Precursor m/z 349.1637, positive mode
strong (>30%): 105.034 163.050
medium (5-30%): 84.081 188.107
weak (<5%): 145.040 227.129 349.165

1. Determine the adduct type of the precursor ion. [M+Na]+
2. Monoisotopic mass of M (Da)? 326.1743
3. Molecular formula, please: C18H22N4O2
4. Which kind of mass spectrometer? Orbitrap ID-X
5. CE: NCE 30
